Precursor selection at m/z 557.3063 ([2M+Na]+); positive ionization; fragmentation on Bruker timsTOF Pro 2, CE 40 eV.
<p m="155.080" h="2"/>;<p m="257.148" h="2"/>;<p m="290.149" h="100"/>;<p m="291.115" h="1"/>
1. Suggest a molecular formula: C13H21N3O3
2. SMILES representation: COCC1CN(C(=O)Cc2ccn[nH]2)CC(C)(C)O1
